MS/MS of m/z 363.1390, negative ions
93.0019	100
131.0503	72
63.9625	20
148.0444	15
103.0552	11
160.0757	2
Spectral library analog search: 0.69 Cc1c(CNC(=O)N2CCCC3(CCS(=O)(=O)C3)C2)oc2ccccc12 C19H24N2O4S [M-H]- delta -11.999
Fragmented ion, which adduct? [M-H]-
Candidate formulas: C18H24N2O4S (+1.6 ppm), C22H16N6 (+7.2 ppm), C14H28Cl2F2N2O2 (-9.1 ppm); 91 CHNOPSFCl formulas within 10 ppm
Assigned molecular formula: C18H24N2O4S
Top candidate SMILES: CCS(=O)(=O)C1CCN(C(=O)NCc2oc3ccccc3c2C)CC1
So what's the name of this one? 4-(ethanesulfonyl)-N-[(3-methyl-1-benzofuran-2-yl)methyl]piperidine-1-carboxamide
Which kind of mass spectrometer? Bruker timsTOF Pro 2
CE: 40 eV
Collision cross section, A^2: 184.0
